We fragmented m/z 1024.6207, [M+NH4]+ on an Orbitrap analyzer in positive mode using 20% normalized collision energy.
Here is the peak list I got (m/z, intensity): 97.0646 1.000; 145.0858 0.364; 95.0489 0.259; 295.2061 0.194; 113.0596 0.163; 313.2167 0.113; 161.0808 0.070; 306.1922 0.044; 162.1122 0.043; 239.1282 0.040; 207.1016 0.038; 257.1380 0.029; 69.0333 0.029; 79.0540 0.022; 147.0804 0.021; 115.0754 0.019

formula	C54H86O17
fragments	145.0858 C7H13O3+, 97.0646 C6H9O+, 95.0489 C6H7O+
rdbe	12
smiles	CC=C(C)C(=O)OC1CC2C(CC=C3CC(OC4CC(OC)C(OC5CC(OC)C(OC6CC(OC)C(OC7CC(OC)C(O)C(C)O7)C(C)O6)C(C)O5)C(C)O4)CCC32C)C2(O)CCC(C(C)=O)C12C
reported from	Hoodia gordonii
